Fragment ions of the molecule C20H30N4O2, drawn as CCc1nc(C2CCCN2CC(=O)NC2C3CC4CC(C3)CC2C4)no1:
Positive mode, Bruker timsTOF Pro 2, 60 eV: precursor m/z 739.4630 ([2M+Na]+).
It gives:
135.1177 7
261.1962 96
262.1913 6
381.2270 100
Ion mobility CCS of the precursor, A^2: 271.9
